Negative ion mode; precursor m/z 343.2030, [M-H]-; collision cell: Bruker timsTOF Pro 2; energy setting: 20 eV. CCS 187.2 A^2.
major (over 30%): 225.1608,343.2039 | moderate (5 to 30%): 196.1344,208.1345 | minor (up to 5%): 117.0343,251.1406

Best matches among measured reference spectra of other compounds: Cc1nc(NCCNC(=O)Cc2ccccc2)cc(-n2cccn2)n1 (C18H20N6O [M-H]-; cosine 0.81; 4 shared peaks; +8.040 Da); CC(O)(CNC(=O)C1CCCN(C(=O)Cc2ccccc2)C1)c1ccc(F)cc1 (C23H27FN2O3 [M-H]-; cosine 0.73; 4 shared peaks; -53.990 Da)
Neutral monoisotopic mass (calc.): 344.2100
What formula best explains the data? C20H28N2O3
Annotated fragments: 225.1608 C12H21N2O2-; 208.1345 C12H18NO2-; 196.1344 C11H18NO2-
Sum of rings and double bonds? 8
Groups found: amide, alcohol, benzene ring, piperidine
Give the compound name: N-[(2-hydroxycyclopentyl)methyl]-1-(2-phenylacetyl)piperidine-3-carboxamide
2D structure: O=C(NCC1CCCC1O)C1CCCN(C(=O)Cc2ccccc2)C1
